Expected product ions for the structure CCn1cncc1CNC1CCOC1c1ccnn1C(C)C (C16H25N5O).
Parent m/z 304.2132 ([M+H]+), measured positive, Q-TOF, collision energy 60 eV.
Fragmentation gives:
69.0452 (29) C3H5N2+, 81.0451 (100) C4H5N2+, 95.0611 (4) C5H7N2+, 97.0767 (25) C5H9N2+, 109.0769 (54) C6H9N2+, 119.0604 (2) C7H7N2+
